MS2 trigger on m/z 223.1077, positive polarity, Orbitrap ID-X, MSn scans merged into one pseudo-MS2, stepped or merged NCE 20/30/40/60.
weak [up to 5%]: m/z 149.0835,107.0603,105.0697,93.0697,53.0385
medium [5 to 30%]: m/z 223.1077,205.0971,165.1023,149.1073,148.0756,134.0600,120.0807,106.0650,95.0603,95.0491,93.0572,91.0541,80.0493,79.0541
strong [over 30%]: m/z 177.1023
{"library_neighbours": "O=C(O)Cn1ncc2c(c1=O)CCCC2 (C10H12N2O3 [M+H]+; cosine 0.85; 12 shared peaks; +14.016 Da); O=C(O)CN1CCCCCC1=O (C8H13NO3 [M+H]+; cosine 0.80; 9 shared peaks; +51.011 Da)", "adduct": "[M+H]+", "neutral_mass": "222.1004", "formula": "C11H14N2O3", "smiles": "O=C(O)Cn1nc2c(cc1=O)CCCCC2"}
